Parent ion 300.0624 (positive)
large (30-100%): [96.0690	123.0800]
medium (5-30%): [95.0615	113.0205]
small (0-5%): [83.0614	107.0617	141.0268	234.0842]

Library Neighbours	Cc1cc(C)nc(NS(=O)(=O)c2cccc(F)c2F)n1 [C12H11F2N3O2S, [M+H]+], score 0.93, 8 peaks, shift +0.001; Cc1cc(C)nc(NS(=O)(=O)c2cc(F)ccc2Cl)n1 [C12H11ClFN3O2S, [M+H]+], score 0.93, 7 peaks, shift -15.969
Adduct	[M+H]+
Neutral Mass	299.0540
Formula	C12H11F2N3O2S
Fragments	113.0205 C6H3F2+
Rdbe	8
Groups	sulfonamide, benzene ring, pyrimidine, aryl fluoride
Smiles	Cc1cc(C)nc(NS(=O)(=O)c2cc(F)cc(F)c2)n1
Name	N-(4,6-dimethylpyrimidin-2-yl)-3,5-difluorobenzene-1-sulfonamide
Instrument	Bruker timsTOF Pro 2
Collision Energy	40 eV
Ccs	162.7
